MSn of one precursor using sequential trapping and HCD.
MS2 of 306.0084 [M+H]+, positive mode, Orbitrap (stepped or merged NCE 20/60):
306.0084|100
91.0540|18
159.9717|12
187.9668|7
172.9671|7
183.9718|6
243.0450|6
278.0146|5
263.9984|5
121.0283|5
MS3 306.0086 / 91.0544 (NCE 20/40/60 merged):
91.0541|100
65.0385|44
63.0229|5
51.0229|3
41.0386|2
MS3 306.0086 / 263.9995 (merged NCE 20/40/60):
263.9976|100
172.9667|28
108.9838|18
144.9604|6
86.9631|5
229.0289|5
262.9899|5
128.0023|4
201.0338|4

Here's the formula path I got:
C15H10Cl2NO2+, minus C2H2O gives C13H8Cl2NO+
FORMULA: C15H9Cl2NO2
SMILES: O=c1cc(Nc2cc(Cl)cc(Cl)c2)c2ccccc2o1
NAME: 4-(3,5-dichloroanilino)-2H-chromen-2-one
